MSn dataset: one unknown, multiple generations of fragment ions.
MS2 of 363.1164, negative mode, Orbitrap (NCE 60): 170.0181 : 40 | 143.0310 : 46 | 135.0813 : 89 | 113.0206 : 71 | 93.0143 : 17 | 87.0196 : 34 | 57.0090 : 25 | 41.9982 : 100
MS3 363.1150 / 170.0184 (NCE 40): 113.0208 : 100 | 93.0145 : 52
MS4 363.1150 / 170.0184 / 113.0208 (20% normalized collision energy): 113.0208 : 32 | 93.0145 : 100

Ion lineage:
C18H17F2N2O4-, minus C10H13N2O2 gives C8H4F2O2-, minus C2HO2 gives C6H3F2-
Adduct	[M-H]-
Formula	C18H18F2N2O4
Class	Benzenoids > Benzene and substituted derivatives > Phenylacetamides
Smiles	CCc1c(C(=O)NNC(=O)C(O)c2cc(F)cc(F)c2)ccc(O)c1C
